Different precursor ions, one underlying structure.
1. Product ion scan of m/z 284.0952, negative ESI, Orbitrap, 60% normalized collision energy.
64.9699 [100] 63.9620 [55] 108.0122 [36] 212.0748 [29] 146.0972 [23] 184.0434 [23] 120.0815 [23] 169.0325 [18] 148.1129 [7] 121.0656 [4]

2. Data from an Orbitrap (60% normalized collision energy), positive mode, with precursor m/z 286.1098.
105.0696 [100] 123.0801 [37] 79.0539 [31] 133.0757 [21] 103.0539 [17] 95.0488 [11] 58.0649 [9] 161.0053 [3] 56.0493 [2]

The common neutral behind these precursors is 285.1025 from 284.0952 as [M-H]-, 285.1025 from 286.1098 as [M+H]+.
formula: C13H19NO4S
fragments: from the [M-H]- precursor, 212.0748 C10H14NO2S-; 184.0434 C8H10NO2S-; 108.0122 C2H6NO2S-; 64.9699 HO2S-; 63.9620 O2S-
smiles: CCN(CCC(=O)O)S(=O)(=O)c1ccc(C)c(C)c1
